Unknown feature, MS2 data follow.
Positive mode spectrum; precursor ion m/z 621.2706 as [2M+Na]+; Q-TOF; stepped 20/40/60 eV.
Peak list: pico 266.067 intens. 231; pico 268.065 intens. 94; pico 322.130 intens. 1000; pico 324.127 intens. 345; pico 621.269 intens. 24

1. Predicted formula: C14H22ClN3O2
2. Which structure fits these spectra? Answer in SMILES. COC1CCN(c2cnn(C(C)(C)C)c(=O)c2Cl)CC1
3. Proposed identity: 2-tert-butyl-4-chloro-5-(4-methoxypiperidin-1-yl)-2,3-dihydropyridazin-3-one
